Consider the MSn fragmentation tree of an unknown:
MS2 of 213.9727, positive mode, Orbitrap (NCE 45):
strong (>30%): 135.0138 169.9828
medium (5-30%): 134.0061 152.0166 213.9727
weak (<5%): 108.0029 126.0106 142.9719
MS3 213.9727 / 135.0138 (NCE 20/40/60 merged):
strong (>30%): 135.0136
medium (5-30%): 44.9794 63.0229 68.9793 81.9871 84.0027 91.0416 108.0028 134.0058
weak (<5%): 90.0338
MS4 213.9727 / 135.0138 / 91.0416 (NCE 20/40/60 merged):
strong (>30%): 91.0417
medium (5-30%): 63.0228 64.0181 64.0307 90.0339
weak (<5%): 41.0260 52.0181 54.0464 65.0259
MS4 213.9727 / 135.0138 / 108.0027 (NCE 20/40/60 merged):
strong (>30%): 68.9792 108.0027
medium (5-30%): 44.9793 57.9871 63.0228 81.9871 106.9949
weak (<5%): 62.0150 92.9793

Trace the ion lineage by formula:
C8H5ClNO2S+, minus CClO2 gives C7H5NS+, minus CS gives C6H5N+
C8H5ClNO2S+, minus CClO2 gives C7H5NS+, minus CHN gives C6H4S+
{"adduct": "[M+H]+", "formula": "C8H4ClNO2S", "smiles": "c1ccc2c(Cl)c(C(=O)O)sc2n1", "name": "3-Chlorothieno[2,3-b]pyridine-2-carboxylic acid"}
